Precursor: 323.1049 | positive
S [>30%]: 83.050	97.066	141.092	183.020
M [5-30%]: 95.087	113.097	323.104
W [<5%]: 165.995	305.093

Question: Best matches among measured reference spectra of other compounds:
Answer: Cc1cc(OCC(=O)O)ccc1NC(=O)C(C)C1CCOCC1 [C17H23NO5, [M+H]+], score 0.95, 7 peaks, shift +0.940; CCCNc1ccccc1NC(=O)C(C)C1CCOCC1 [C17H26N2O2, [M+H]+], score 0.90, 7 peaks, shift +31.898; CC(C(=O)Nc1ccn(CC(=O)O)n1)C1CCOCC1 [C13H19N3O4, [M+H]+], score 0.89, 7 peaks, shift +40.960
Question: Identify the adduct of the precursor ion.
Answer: [M+H]+
Question: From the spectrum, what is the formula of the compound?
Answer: C13H17F3N2O2S
Question: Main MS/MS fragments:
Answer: 141.092 C8H13O2+; 97.066 C6H9O+; 83.050 C5H7O+
Question: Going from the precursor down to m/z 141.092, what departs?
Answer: C5H5F3N2S
Question: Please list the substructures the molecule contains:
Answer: amide; thiazole; trifluoromethyl
Question: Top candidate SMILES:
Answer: CC(C(=O)NCc1nc(C(F)(F)F)cs1)C1CCOCC1
Question: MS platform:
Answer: Bruker timsTOF Pro 2
Question: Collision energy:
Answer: 20 eV
